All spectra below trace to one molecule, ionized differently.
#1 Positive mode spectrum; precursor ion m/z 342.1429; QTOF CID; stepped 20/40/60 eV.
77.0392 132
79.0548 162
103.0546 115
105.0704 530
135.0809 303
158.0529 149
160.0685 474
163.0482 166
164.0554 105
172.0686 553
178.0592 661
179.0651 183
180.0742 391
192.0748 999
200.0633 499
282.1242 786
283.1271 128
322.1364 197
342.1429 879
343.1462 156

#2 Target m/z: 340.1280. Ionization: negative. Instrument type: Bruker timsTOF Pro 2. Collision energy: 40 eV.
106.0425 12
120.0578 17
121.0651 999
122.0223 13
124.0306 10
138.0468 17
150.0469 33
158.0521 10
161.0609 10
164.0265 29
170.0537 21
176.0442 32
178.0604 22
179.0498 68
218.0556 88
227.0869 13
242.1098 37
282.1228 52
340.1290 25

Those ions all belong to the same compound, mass 341.1356 from 342.1429 as [M+H]+, 341.1353 from 340.1280 as [M-H]-.
1. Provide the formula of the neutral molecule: C16H18F3N3O2
2. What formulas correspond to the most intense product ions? from the [M+H]+ precursor, 282.1242 C16H16N3O2+, 192.0748 C7H9F3N3+, 178.0592 C6H7F3N3+, 172.0686 C7H8F2N3+, 105.0704 C8H9+
3. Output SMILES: Cc1cc(C)cc(OCC(=O)Nc2c(C(F)(F)F)c(C)nn2C)c1
